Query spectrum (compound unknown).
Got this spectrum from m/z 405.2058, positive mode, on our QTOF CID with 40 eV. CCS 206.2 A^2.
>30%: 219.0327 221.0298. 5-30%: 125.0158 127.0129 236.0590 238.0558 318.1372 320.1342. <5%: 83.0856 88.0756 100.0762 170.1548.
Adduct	[M+H]+
Formula	C21H29ClN4O2
Smiles	CC(C)CC(CNC(=O)c1cnn(Cc2ccccc2Cl)c1)N1CCOCC1
